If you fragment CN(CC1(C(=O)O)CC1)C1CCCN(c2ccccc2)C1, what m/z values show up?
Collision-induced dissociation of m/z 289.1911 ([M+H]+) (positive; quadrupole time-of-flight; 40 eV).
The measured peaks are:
77.0394:2 104.0500:9 106.0656:2 118.0656:4 130.0658:4 132.0812:23 158.0969:17 160.1129:100
Ion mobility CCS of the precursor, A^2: 167.4
